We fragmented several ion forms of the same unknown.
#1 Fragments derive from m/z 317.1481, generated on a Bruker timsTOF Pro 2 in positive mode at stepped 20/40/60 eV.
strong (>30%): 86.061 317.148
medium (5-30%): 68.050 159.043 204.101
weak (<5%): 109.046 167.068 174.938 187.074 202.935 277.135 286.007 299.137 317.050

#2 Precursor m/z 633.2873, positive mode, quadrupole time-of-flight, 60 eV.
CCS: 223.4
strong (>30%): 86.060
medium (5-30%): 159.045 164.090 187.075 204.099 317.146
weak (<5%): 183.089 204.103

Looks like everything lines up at 316.1408 from 317.1481 as [M+H]+, 316.1400 from 633.2873 as [2M+H]+ neutral.
{"formula": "C15H19F3N2O2", "fragments": "from the [2M+H]+ precursor, 204.099 C10H13F3N+, 86.060 C4H8NO+", "smiles": "CC(Cc1ccc(C(F)(F)F)cc1)NC(=O)C1CC(O)CN1"}
